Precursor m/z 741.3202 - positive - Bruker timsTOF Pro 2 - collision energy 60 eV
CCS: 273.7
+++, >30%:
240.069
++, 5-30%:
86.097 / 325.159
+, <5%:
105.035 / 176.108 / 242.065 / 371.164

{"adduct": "[2M+H]+", "formula": "C17H26N2O5S", "fragments": "240.069 C11H14NO3S+, 176.108 C11H14NO+, 86.097 C5H12N+", "smiles": "CCN(CC)S(=O)(=O)c1ccc(C(=O)NC(C(=O)O)C(C)(C)C)cc1"}
